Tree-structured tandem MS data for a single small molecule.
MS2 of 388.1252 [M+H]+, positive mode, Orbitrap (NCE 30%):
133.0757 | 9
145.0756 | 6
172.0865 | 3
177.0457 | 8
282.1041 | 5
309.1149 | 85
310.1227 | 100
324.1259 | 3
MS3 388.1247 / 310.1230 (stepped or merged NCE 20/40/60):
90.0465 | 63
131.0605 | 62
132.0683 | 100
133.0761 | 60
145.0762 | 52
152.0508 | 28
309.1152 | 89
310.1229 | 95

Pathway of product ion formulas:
C18H19FN5O2S+, minus CH4NOS gives C17H15FN4O+
{"formula": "C18H18FN5O2S", "smiles": "COc1cc(F)ccc1-c1ncnc(Nc2cccc(CS(C)(=N)=O)c2)n1", "name": "Atuveciclib"}
